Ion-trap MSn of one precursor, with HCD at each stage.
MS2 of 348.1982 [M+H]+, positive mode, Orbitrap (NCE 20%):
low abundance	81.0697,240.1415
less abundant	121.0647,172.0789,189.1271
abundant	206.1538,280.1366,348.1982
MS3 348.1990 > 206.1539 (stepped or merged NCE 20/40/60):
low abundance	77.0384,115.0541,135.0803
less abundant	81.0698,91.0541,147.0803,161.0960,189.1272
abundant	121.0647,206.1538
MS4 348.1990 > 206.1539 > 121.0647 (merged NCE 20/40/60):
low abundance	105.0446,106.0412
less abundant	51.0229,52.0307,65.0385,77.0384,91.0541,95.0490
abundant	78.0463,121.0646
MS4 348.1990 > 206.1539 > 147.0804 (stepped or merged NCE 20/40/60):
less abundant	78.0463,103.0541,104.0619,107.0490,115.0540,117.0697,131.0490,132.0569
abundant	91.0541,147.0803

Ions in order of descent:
C20H30NO2S+ -(C7H10OS)-> C13H20NO+ -(C5H11N)-> C8H9O+
C20H30NO2S+ -(C7H10OS)-> C13H20NO+ -(C3H9N)-> C10H11O+
1. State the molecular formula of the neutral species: C20H29NO2S
2. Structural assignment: COc1ccc(C2CCCCN(C(=O)CSC3CCCC3)C2)cc1
